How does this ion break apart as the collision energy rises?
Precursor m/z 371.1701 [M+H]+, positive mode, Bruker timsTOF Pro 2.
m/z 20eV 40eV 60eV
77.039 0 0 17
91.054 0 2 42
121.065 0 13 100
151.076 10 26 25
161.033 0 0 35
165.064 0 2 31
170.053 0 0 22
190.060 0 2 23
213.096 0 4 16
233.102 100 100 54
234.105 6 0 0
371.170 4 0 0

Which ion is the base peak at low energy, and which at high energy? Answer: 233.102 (C9H12F3N4+) and 121.065 (C8H9O+), respectively.
Assigned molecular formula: C17H21F3N4O2
Which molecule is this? N2-[(2,4-dimethoxyphenyl)methyl]-N2,N4,N4-trimethyl-6-(trifluoromethyl)pyrimidine-2,4-diamine
Can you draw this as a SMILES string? COc1ccc(CN(C)c2nc(N(C)C)cc(C(F)(F)F)n2)c(OC)c1
